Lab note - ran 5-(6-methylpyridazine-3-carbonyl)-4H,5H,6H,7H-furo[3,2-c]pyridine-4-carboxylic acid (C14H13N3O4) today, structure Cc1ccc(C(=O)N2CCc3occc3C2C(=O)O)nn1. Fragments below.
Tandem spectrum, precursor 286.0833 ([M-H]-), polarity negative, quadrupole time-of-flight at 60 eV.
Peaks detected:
120.046 : 100%, 94.030 : 37%, 116.050 : 29%, 81.045 : 28%, 93.033 : 27%, 118.029 : 25%, 143.061 : 24%, 105.046 : 18%, 226.060 : 17%, 148.050 : 16%, 141.047 : 16%, 169.040 : 15%, 92.051 : 14%, 106.017 : 12%, 148.055 : 12%, 170.083 : 11%, 185.070 : 10%, 154.056 : 9%, 169.077 : 9%, 104.050 : 8%
